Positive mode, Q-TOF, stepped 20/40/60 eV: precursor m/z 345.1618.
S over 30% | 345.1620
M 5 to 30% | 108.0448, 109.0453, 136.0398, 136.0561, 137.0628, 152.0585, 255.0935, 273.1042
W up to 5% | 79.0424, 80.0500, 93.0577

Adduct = [M+H]+
Formula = C19H21FN2O3
Smiles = CC1(C)COC(c2cccc(F)c2)CN1Cc1ncccc1C(=O)O
